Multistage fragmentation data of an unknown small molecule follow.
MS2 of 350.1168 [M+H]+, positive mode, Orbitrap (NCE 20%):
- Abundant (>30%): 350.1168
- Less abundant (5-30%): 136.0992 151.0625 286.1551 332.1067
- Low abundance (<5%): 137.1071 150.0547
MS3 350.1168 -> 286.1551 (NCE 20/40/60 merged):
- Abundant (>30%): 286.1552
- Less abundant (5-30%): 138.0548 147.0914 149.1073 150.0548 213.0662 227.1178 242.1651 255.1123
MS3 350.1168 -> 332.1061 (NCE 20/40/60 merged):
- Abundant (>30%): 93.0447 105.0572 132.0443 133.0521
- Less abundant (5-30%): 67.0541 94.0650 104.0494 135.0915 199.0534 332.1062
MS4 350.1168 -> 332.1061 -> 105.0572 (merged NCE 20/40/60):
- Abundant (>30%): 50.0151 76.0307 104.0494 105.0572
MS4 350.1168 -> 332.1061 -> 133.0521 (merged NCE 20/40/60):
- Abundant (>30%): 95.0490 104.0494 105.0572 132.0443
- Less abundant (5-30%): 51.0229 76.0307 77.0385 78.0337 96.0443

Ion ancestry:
C16H20N3O4S+ -(H2O)-> C16H18N3O3S+ -(C9H11N2O3S)-> C7H7N+
C16H20N3O4S+ -(H2O)-> C16H18N3O3S+ -(C8H11N2O2S)-> C8H7NO+
Q: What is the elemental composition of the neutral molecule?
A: C16H19N3O4S
Q: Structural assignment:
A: CN(c1ccc(C(=O)O)cc1)S(=O)(=O)c1c2c(nn1C)CCCC2
